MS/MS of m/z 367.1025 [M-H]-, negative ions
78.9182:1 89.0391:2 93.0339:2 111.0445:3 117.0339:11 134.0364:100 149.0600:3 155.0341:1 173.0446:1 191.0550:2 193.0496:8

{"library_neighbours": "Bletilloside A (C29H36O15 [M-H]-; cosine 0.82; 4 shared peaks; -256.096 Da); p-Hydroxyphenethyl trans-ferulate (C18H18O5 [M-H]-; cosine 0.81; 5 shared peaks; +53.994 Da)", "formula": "C17H20O9", "class": "Organic oxygen compounds > Organooxygen compounds > Alcohols and polyols", "groups": "carboxylic acid, ester, phenol, alcohol, methoxy, benzene ring", "smiles": "COc1cc(C=CC(=O)OC2CC(O)(C(=O)O)CC(O)C2O)ccc1O", "name": "3-Feruloylquinic acid", "reported_from": "Coffea canephora, Artemisia annua, Prunus cerasus, Prunus avium and 18 more", "instrument": "Orbitrap ID-X", "collision_energy": "60% (normalized)"}
